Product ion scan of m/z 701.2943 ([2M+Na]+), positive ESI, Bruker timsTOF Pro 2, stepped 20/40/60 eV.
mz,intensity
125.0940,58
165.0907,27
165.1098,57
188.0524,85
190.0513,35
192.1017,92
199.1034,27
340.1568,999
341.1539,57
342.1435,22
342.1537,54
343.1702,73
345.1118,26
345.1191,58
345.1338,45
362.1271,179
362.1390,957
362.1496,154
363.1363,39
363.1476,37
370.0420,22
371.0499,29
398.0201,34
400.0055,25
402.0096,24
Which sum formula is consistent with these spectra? C18H21N5S. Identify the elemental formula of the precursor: C36H42N10NaS2+. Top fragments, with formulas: 188.0524 C11H10NS+; 125.0940 C6H11N3+. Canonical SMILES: CCc1nnc2n1CCN(Cc1sc(-c3ccccc3)nc1C)C2.
